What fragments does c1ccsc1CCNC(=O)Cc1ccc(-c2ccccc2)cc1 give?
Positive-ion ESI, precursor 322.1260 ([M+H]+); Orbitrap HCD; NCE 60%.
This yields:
-----
MZ: 44.9792, int: 3
MZ: 67.0539, int: 8
MZ: 95.0488, int: 5
MZ: 111.0259, int: 100
MZ: 152.0620, int: 2
MZ: 165.0700, int: 3
MZ: 167.0854, int: 75
-----
